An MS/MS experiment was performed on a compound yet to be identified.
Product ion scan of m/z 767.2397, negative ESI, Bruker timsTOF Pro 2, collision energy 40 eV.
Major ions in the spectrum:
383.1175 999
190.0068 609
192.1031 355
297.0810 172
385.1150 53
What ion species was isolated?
[2M-H]-
Which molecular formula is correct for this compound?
C21H21ClN2O3
Propose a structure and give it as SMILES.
CC(CN(Cc1ccccc1)C(=O)Cc1c[nH]c2cc(Cl)ccc12)C(=O)O
